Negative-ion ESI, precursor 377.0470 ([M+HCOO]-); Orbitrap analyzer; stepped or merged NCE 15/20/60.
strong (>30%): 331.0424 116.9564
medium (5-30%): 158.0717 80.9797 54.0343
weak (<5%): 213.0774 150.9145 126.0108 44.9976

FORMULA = C15H13ClN4OS
FRAGMENTS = 331.0424 C15H12ClN4OS-, 158.0717 C9H8N3-, 116.9564 C4H2ClS-, 80.9797 C4HS-
SMILES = Cn1nc(-c2ccncc2)cc1CNC(=O)c1ccc(Cl)s1
